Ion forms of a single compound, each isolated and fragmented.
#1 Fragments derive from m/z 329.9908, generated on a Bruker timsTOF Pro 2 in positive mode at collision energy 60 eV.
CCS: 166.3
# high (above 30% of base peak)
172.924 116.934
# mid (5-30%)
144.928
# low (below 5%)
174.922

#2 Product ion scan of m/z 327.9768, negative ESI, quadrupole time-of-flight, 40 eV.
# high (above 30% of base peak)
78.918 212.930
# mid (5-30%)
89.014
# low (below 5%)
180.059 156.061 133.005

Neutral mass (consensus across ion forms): 328.9835 from 329.9908 as [M+H]+, 328.9841 from 327.9768 as [M-H]-
- Formula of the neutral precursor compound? C11H12BrN3O2S
- Determine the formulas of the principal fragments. from the [M+H]+ precursor, 172.924 C5H2BrO2+, 144.928 C4H2BrO+, 116.934 C3H2Br+
- Structure, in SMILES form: CC(C)Cc1nnc(NC(=O)c2ccc(Br)o2)s1
